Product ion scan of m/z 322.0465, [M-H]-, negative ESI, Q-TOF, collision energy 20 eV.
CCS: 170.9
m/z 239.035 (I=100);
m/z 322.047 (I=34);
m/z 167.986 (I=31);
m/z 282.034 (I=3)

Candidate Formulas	C13H13ClF3NO3 (+0.5 ppm), C13H16ClF2NO2S (-6.4 ppm), C14H14NO6P (-6.5 ppm), C8H18FNO7S2 (+9.0 ppm); 83 CHNOPSFCl formulas within 10 ppm
Formula	C13H13ClF3NO3
Fragments	239.035 C11H10ClNO3-, 167.986 C7H3ClNO2-
Name	N-[3-chloro-4-(2,2,2-trifluoroethoxy)phenyl]oxolane-2-carboxamide
Smiles	O=C(Nc1ccc(OCC(F)(F)F)c(Cl)c1)C1CCCO1
